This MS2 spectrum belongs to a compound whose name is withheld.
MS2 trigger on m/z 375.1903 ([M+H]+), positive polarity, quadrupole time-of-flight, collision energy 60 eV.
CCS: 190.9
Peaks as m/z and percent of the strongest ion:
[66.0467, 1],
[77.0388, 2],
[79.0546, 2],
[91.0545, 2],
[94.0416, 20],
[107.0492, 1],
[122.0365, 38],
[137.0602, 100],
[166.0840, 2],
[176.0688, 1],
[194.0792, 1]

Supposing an [M+H]+ ion, M works out to 375.1903 - 1.0073 = 374.1830 Da.
Taking C18H25F3N2O3 from the 75 candidates at 10 ppm (+3.5 ppm error, RDBE 6).
Proposed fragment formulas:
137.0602 C8H9O2+, loss of C10H17F3N2O
122.0365 C7H6O2+, loss of C11H20F3N2O
94.0416 C6H6O+, loss of C12H20F3N2O2
The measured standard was N-[(4-ethoxy-3-methoxyphenyl)methyl]-1-(2,2,2-trifluoroethyl)piperidine-4-carboxamide (C18H25F3N2O3), SMILES CCOc1ccc(CNC(=O)C2CCN(CC(F)(F)F)CC2)cc1OC.
